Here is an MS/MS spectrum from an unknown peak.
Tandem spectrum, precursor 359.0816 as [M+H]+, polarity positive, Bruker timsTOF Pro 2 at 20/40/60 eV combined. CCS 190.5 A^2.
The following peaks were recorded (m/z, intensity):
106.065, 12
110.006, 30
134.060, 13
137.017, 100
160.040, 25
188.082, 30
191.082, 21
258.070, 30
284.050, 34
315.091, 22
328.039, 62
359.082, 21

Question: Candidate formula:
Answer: C16H14N4O4S
Question: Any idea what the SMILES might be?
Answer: CNC(=O)c1ccc(NC(=O)Cn2c(-c3cccs3)noc2=O)cc1
